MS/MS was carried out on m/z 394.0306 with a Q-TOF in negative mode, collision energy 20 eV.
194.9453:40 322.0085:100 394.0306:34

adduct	[M-H]-
formula	C17H18BrNO5
groups	carboxylic acid, amide, benzene ring, furan, aryl bromide
smiles	O=C(O)CCN(C(=O)c1cc2cccc(Br)c2o1)C1CCOCC1
